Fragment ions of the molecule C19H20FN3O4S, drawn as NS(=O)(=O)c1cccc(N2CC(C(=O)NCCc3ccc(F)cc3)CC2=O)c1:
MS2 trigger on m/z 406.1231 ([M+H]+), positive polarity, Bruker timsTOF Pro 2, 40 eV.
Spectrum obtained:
strong (>30%): 185.039 198.084 211.080 226.103
medium (5-30%): 123.061 [C8H8F+] 197.077 252.119 280.114 [C18H15FNO+]
CCS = 190.9
